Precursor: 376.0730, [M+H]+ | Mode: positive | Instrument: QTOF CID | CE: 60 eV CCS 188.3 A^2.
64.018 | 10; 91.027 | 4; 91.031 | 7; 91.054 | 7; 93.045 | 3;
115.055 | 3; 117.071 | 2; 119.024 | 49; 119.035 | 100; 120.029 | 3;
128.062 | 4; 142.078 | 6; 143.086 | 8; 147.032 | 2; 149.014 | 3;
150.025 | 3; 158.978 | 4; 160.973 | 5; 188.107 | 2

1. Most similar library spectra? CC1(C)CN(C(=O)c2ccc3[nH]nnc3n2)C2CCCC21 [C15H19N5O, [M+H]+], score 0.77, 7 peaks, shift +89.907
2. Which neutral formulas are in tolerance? C17H15Cl2N5O (+1.0 ppm), C20H10F5NO (-6.7 ppm), C18H9F4N3O2 (+7.0 ppm), C28H9NO (-7.2 ppm); 154 CHNOPSFCl formulas within 10 ppm
3. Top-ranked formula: C17H15Cl2N5O
4. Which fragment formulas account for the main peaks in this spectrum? 158.978 C7H5Cl2+; 150.025 C9H7Cl+; 143.086 C11H11+; 142.078 C11H10+; 128.062 C10H8+; 119.035 C5H3N4+; 91.054 C7H7+; 64.018 C4H2N+
5. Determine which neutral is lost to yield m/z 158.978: C10H11N5O
6. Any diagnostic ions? 91.054 = benzyl/tropylium
7. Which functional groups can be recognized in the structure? amide; benzene ring; pyridine; piperidine; aryl chloride
8. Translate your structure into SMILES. O=C(c1ccc2[nH]nnc2n1)N1CCC(c2c(Cl)cccc2Cl)CC1
